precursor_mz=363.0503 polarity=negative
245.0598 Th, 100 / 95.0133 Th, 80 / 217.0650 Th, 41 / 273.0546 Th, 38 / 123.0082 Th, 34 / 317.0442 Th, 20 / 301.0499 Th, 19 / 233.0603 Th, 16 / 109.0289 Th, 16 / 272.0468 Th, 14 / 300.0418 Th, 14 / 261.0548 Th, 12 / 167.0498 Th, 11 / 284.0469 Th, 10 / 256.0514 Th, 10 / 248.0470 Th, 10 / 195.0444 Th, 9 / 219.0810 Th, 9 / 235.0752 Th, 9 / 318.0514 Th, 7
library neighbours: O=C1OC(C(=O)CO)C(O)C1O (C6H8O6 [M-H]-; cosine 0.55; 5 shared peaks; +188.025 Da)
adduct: [M-H]-
formula: C20H12O7
fragments: 317.0442 C19H9O5-, 301.0499 C19H9O4-, 273.0546 C18H9O3-, 123.0082 C6H3O3-, 95.0133 C5H3O2-
class: Benzopyrans / 1-benzopyrans
smiles: c1ccc2c(c1)C(=O)OC21c2ccc(O)c(O)c2Oc2c1ccc(O)c2O
name: Gallein
instrument: Orbitrap ID-X
collision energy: 60% (normalized)
